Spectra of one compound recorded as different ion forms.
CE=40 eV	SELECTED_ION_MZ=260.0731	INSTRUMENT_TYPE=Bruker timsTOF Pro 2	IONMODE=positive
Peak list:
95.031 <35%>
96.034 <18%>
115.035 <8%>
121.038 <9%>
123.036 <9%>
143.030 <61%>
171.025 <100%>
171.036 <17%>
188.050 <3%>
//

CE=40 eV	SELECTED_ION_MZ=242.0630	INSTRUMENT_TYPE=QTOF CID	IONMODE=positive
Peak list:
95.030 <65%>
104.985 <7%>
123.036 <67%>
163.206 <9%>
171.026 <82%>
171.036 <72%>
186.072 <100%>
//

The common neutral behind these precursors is 259.0658 from 260.0731 as [M+H]+; 259.0663 from 242.0630 as [M+H-H2O]+.
formula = C11H11F2NO4
fragments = from the [M+H-H2O]+ precursor, 186.072 C9H10F2NO+, 171.026 C8H5F2O2+
smiles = O=C(O)CCNC(=O)c1cccc(OC(F)F)c1
